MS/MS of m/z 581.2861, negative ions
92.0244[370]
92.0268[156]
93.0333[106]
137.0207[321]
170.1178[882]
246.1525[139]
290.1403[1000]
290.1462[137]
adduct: [2M-H]-
formula: C16H21NO4
fragments: 290.1403 C16H20NO4-, 170.1178 C9H16NO2-, 93.0333 C6H5O-, 92.0268 C6H4O-
smiles: C1CCC(NC(=O)COC(=O)c2ccc(O)cc2)C(C)C1
name: [(2-methylcyclohexyl)carbamoyl]methyl 4-hydroxybenzoate
instrument: Bruker timsTOF Pro 2
collision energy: 60 eV
ccs: 252.3
